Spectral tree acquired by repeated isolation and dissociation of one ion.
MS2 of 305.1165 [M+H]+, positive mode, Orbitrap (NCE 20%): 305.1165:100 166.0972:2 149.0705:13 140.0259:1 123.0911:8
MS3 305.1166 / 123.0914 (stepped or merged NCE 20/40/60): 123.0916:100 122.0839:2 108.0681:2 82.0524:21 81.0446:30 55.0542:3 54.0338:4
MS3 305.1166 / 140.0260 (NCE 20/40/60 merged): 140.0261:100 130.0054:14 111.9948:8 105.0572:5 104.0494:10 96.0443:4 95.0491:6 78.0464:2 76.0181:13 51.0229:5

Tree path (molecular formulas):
C15H18ClN4O+, minus C8H7ClN2O gives C7H11N2+
C15H18ClN4O+, minus C8H11N3O gives C7H7ClN+
formula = C15H17ClN4O
smiles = CC(NC(=O)c1cnc2n1CCCC2)c1ccc(Cl)cn1
